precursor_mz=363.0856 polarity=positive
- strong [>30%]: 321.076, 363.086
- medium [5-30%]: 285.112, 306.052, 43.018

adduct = [M+H-2H2O]+
formula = C21H18O8
fragments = 321.076 C19H13O5+; 306.052 C18H10O5+; 43.018 C2H3O+
np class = Polyketides / Polycyclic aromatic polyketides
smiles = COc1cccc2c1C(=O)c1c(O)c3c(c(O)c1C2=O)CC(O)(C(C)=O)CC3O
name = Daunomycinone
main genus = Streptomyces
instrument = Orbitrap ID-X
collision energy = 30% (normalized)
